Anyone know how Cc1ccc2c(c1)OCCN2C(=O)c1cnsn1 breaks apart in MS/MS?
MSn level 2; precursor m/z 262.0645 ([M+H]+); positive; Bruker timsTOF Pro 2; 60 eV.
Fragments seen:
77.039 (212) [C6H5+] 79.055 (175) [C6H7+]
84.986 (47) [C2HN2S+] 85.970 (174)
91.054 (54) [C7H7+] 93.058 (71) [C6H7N+]
106.066 (88) [C7H8N+] 107.050 (365) [C7H7O+]
112.981 (123) [C3HN2OS+] 118.065 (39) [C8H8N+]
120.081 (112) [C8H10N+] 121.066 (36) [C8H9O+]
133.052 (22) [C8H7NO+] 134.061 (1000) [C8H8NO+]
148.076 (209) [C9H10NO+] 149.084 (112) [C9H11NO+]
CCS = 152.2
